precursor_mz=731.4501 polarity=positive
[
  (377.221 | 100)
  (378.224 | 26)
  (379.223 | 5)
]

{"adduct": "[2M+Na]+", "formula": "C22H30N2O2", "fragments": "377.221 C22H30N2NaO2+", "instrument": "Bruker timsTOF Pro 2", "collision_energy": "60 eV", "ccs": "275.4"}
